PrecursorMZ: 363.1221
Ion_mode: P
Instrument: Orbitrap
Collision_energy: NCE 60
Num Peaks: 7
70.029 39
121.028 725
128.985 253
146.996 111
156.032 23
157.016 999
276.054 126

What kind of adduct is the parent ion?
[M+H]+
Neutral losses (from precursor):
C4H9NO (morpholine) to 276.054
What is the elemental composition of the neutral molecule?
C17H19ClN4O3
Propose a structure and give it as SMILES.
c1cc(C(=O)N2CCOCC2)ccc1NC(=O)c1c(Cl)cnn1CC
